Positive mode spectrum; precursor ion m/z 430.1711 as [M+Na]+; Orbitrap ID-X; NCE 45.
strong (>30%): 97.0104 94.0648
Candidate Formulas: C21H24F3N3O2 (-0.4 ppm), C12H31Cl2N7O4 (+1.0 ppm), C18H28ClF6N (+1.1 ppm), C18H25N5O6 (+3.4 ppm); 56 CHNOPSFCl formulas within 5 ppm
Formula: C21H24F3N3O2
Fragments: 94.0648 C6H8N+
Smiles: Cn1nc(CN(C(=O)c2ccc(OC(F)(F)F)cc2)C2CCCC2)cc1C1CC1
